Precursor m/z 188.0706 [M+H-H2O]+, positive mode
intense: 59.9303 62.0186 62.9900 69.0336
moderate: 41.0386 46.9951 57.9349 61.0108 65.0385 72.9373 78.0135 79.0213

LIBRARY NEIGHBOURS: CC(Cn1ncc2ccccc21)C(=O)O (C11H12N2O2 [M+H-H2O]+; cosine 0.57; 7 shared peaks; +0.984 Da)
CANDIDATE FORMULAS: C11H11NO3 (0.0 ppm), C9H13F2NS (+1.0 ppm), C6H12ClN5O (+4.1 ppm)
FORMULA: C11H11NO3
SMILES: O=C(O)c1cccc(NC(=O)C2CC2)c1
INSTRUMENT: Orbitrap ID-X
COLLISION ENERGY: NCE 60%
